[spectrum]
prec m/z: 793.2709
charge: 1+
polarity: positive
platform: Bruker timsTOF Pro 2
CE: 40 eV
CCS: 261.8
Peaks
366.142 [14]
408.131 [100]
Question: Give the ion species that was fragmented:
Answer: [2M+Na]+
Question: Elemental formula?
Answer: C18H19F4N3O2
Question: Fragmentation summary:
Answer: 408.131 C18H19F4N3NaO2+; 366.142 C18H19F3N3O2+
Question: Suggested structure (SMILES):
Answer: COCCN(CC(F)F)C(=O)c1nn(-c2ccc(F)c(F)c2)c2c1CCC2
